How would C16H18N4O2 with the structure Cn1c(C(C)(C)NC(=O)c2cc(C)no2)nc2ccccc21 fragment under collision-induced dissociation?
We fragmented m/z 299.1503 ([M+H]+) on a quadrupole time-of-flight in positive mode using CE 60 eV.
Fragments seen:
high: [92.0503 / 132.0691 / 133.0766 / 157.0772 / 173.1084]
mid: [110.0245 / 131.0612 / 158.0846]
